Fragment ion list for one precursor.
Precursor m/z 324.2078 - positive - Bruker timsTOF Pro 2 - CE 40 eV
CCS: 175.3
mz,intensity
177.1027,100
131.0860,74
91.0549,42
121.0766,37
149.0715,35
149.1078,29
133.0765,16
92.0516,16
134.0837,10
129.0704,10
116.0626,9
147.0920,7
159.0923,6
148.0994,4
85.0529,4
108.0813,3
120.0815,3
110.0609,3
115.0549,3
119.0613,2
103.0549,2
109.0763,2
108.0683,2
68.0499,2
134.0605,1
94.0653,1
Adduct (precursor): [M+H]+
Anyone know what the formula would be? C20H25N3O
Resolved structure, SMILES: c1ccc(C(NCc2cccnc2N2CCOCC2)C2CC2)cc1
